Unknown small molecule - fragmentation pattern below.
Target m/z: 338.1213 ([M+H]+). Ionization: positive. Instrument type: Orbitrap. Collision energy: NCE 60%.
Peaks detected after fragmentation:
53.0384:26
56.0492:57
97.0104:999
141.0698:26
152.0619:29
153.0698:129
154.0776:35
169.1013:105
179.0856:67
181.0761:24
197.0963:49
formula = C20H19NO2S
smiles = CC(Oc1ccc(-c2ccccc2)cc1)C(=O)NCc1cccs1
